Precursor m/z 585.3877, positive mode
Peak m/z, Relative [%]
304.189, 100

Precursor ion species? [2M+Na]+. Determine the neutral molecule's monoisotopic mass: 281.1991. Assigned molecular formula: C16H27NO3. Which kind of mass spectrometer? Bruker timsTOF Pro 2. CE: 40 eV. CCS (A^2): 242.8.
